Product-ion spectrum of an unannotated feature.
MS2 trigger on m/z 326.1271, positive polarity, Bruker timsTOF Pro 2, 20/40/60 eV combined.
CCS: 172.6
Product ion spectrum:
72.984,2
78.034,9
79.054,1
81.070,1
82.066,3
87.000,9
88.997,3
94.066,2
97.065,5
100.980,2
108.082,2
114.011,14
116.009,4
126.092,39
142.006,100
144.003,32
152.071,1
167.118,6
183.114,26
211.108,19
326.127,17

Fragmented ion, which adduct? [M+H]+
PRECURSOR_FORMULA: C15H21ClN3O3+
Q: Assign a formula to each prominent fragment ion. 211.108 C10H15N2O3+, 183.114 C9H15N2O2+, 167.118 C9H15N2O+, 142.006 C6H5ClNO+, 126.092 C7H12NO+, 114.011 C5H5ClN+, 97.065 C6H9O+, 78.034 C5H4N+
Q: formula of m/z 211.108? C10H15N2O3+
m/z 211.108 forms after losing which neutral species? C5H6ClN
Formula: C15H20ClN3O3
Identify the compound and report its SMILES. CNC(=O)C12CCOCC1CN(C(=O)c1cc(Cl)cn1C)C2
